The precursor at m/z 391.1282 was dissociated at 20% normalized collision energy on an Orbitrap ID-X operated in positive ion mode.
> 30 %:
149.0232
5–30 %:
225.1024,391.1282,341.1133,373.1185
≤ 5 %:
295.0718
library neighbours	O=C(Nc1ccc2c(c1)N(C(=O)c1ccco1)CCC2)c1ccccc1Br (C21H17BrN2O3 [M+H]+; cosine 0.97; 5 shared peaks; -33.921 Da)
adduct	[M+H]+
neutral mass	390.1216
formula	C22H18N2O5
groups	amide, benzene ring, furan
smiles	c1ccc(C(=O)N2CCCc3ccc(NC(=O)c4ccc5c(c4)OCO5)cc32)o1
